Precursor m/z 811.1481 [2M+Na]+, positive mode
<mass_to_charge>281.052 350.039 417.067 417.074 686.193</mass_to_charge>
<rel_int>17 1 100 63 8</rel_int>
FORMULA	C18H16F2N2O4S
INSTRUMENT	Bruker timsTOF Pro 2
COLLISION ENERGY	40 eV
CCS	244.7
